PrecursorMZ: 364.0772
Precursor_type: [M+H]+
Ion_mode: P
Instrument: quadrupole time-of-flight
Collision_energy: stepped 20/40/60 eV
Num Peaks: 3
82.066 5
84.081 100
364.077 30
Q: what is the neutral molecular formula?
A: C15H18BrN5O
Q: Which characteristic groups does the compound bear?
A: amide, tertiary amine, benzene ring, pyrrolidine, aryl bromide
Q: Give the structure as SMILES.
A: CN1CCCC1C(=O)NCc1nc(-c2ccc(Br)cc2)n[nH]1
